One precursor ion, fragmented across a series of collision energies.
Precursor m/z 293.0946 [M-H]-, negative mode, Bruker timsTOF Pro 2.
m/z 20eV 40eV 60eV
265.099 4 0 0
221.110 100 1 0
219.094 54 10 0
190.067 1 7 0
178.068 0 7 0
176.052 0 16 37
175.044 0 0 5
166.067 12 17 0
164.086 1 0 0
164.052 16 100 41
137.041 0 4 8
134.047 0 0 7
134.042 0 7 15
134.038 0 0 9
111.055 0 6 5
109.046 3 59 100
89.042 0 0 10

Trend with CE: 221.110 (C12H14FN2O-) dominant early, 109.046 (C7H6F-) dominant late.
FRAGMENTS	221.110 C12H14FN2O-; 219.094 C12H12FN2O-; 176.052 C10H7FNO-; 166.067 C9H9FNO-; 164.052 C9H7FNO-; 134.042 C8H5FN-; 109.046 C7H6F-
FORMULA	C14H15FN2O4
SMILES	Cc1cc(C(=O)N2CCN(C(=O)C(=O)O)CC2)ccc1F
NAME	2-[4-(4-fluoro-3-methylbenzoyl)piperazin-1-yl]-2-oxoacetic acid
